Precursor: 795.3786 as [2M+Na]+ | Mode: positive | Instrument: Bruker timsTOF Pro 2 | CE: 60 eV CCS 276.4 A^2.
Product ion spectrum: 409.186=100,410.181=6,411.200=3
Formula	C20H26N4O4
